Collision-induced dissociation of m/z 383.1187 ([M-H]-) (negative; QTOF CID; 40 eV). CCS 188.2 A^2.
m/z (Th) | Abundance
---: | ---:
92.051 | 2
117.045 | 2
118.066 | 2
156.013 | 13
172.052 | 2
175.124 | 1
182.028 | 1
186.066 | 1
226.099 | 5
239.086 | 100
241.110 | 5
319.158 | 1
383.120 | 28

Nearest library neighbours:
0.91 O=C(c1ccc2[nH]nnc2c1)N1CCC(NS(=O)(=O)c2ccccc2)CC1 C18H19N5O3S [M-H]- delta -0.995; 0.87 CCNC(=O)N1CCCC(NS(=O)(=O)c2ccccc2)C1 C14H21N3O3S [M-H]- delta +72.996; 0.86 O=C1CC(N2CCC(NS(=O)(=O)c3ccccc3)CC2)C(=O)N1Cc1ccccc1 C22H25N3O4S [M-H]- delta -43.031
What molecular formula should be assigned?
C19H20N4O3S
The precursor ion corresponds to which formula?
C19H19N4O3S-
Key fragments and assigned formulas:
239.086 C11H15N2O2S-, 226.099 C13H12N3O-, 156.013 C6H6NO2S-
Proposed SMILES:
O=C(c1ccc2[nH]cnc2c1)N1CCC(NS(=O)(=O)c2ccccc2)CC1
